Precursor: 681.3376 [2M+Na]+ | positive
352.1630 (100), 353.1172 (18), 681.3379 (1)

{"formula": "C18H23N3O3", "precursor_ion": "C36H46N6NaO6+", "rdbe": "9", "instrument": "Bruker timsTOF Pro 2", "collision_energy": "20 eV", "ccs": "252.5"}
